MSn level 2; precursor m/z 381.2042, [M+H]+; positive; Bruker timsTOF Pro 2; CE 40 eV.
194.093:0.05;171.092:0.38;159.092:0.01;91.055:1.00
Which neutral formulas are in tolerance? C15H27F3N6S (-0.2 ppm), C13H29F4N4O2P (+1.3 ppm), C20H24N6O2 (+2.2 ppm), C19H34ClFO2S (+4.5 ppm), C11H27F3N6O5 (-6.8 ppm); 62 CHNOPSFCl formulas within 10 ppm. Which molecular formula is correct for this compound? C20H24N6O2. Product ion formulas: 194.093 C9H12N3O2+; 171.092 C11H11N2+; 91.055 C7H7+. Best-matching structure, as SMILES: Cc1noc(C2CCCN(C(=O)NCc3cnn(Cc4ccccc4)c3)C2)n1.
